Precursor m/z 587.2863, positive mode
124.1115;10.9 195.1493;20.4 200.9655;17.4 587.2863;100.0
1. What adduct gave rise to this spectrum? [M+H]+
2. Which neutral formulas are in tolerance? C31H40F2N4O3S (+0.2 ppm), C33H38N4O6 (-0.2 ppm), C23H39ClF4N8O3 (+3.5 ppm), C36H40ClFN2O2 (+4.8 ppm); 234 CHNOPSFCl formulas within 5 ppm
3. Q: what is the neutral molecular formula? C33H38N4O6
4. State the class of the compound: Alkaloids and derivatives / Camptothecins
5. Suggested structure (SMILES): CCc1c2c(nc3ccc(OC(=O)N4CCC(N5CCCCC5)CC4)cc13)-c1cc3c(c(=O)n1C2)COC(=O)C3(O)CC
6. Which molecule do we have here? irinotecan
7. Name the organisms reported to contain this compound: Taiwanofungus camphoratus, Glycyrrhiza glabra
8. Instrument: Orbitrap ID-X
9. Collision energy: 20% (normalized)
